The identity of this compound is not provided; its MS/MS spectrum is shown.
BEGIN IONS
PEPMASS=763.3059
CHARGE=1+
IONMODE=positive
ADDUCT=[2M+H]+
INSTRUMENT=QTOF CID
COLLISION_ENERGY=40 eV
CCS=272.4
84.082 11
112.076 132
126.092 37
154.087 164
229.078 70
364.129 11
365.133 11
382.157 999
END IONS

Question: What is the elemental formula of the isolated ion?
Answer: C42H41F2N6O6+
Question: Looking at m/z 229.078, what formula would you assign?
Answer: C13H10FN2O+
Question: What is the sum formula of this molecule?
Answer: C21H20FN3O3
Question: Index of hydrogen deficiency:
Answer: 13
Question: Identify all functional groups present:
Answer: amide; benzene ring; piperidine; aryl fluoride
Question: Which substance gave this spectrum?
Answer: 1-acetyl-N-[2-(4-fluorophenyl)-1,3-benzoxazol-6-yl]piperidine-4-carboxamide
Question: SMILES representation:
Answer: CC(=O)N1CCC(C(=O)Nc2ccc3nc(-c4ccc(F)cc4)oc3c2)CC1
